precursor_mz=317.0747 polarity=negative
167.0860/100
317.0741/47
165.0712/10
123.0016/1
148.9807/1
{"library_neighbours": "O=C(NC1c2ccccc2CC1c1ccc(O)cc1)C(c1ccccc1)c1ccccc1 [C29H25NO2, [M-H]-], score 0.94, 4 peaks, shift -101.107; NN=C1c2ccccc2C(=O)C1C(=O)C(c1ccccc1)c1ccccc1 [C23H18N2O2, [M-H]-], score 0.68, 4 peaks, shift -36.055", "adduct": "[M-H]-", "neutral_mass": "318.0827", "formula": "C19H14N2OS", "precursor_ion": "C19H13N2OS-", "fragments": "167.0860 C13H11-", "smiles": "N#Cc1ccsc1NC(=O)C(c1ccccc1)c1ccccc1", "instrument": "Orbitrap ID-X", "collision_energy": "merged NCE 20/30/60"}
